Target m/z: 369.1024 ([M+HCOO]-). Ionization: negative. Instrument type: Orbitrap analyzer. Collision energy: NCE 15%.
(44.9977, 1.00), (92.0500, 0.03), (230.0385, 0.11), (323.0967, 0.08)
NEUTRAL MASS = 324.1045
CANDIDATE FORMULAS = C17H16N4OS (-0.9 ppm), C15H18FN2O3P (+0.9 ppm), C9H20N6O3S2 (+1.1 ppm), C14H22F2O2S2 (+3.9 ppm); 31 CHNOPSFCl formulas within 5 ppm
FORMULA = C17H16N4OS
PRECURSOR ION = C18H17N4O3S-
FRAGMENTS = 323.0967 C17H15N4OS-; 230.0385 C11H8N3OS-
SMILES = O=C(NCCc1csc(-c2ccccn2)n1)Nc1ccccc1
NAME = N-phenyl-N'-{2-[2-(2-pyridinyl)-1,3-thiazol-4-yl]ethyl}urea
